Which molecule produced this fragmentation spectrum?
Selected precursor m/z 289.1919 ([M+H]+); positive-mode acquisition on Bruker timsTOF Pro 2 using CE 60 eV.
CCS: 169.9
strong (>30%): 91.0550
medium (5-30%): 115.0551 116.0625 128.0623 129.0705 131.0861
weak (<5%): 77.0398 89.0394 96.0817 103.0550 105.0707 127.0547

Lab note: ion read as [M+H]+, so M = 289.1919 - 1.0073 = 288.1846 Da.
Formula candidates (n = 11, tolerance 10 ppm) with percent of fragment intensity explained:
C10H24N8S +0.6 ppm, 52%
C17H24N2O2 +2.9 ppm, 97%
C10H21FN8O +8.3 ppm, 71%
C12H22F2N6 -9.6 ppm, 70%
Looks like C17H24N2O2 is the answer: fragments fit, +2.9 ppm, RDBE 7.
Fragment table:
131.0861 C10H11+, loss of C7H14N2O2
129.0705 C10H9+, loss of C7H16N2O2
128.0623 C10H8+, loss of C7H17N2O2
116.0625 C9H8+, loss of C8H17N2O2
115.0551 C9H7+, loss of C8H18N2O2
103.0550 C8H7+, loss of C9H18N2O2
96.0817 C6H10N+, loss of C11H15NO2
91.0550 C7H7+, loss of C10H18N2O2; benzyl/tropylium
Fragment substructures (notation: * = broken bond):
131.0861 *CCC=Cc1ccccc1
129.0705 *CCC=Cc1ccccc1
116.0625 *CC=Cc1ccccc1
115.0551 *CC=Cc1ccccc1
Best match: c1cccc(C=CCCN2CCCC(O)(CC(N)=O)C2)c1 [C17H24N2O2]
